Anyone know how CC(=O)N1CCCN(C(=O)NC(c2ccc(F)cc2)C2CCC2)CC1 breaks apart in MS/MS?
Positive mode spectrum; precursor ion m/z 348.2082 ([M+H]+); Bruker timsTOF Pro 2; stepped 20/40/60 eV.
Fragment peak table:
| m/z (Th) | Intensity | assignment |
| :--- | :--- | :--- |
| 83.030 | 0.063 |  |
| 100.075 | 0.063 | C5H10NO+ |
| 101.108 | 0.075 | C5H13N2+ |
| 109.045 | 1.000 | C7H6F+ |
| 127.087 | 0.440 | C6H11N2O+ |
| 135.080 | 0.021 |  |
| 143.117 | 0.210 | C7H15N2O+ |
| 163.093 | 0.243 | C11H12F+ |
| 169.099 | 0.121 | C8H13N2O2+ |
| 186.125 | 0.370 | C8H16N3O2+ |
| 262.149 | 0.027 | C15H19FN2O+ |
Ion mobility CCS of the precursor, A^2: 176.9
